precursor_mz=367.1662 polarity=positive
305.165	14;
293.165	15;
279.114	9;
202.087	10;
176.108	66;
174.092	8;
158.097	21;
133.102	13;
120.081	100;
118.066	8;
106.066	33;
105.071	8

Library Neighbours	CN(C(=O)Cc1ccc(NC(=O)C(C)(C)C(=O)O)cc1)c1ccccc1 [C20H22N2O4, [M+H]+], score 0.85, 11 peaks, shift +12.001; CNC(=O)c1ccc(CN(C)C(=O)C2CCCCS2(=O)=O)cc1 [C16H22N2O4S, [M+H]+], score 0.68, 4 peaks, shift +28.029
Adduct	[M+H]+
Formula	C21H22N2O4
Fragments	305.165 C20H21N2O+, 293.165 C19H21N2O+, 279.114 C17H15N2O2+, 202.087 C12H12NO2+, 176.108 C11H14NO+, 158.097 C11H12N+, 120.081 C8H10N+, 106.066 C7H8N+
Smiles	OC(=O)C(C)(C)C(=O)Nc1ccc(CC(=O)N2CCc3ccccc32)cc1
Instrument	Bruker timsTOF Pro 2
Collision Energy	40 eV
Ccs	199.0
